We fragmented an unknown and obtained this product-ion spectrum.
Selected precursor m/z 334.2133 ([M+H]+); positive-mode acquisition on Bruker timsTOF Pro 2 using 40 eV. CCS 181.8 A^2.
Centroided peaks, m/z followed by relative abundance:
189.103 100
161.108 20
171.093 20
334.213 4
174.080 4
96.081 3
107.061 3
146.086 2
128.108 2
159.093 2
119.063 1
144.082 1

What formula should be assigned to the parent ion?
C18H28N3O3+
Which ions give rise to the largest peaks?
189.103 C11H13N2O+, 174.080 C10H10N2O+, 171.093 C11H11N2+, 161.108 C10H13N2+, 96.081 C6H10N+
State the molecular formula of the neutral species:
C18H27N3O3
Determine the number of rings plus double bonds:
7
Any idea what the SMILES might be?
COCC1(O)CCN(C(=O)C2CN(c3ccccn3)CC2C)CC1
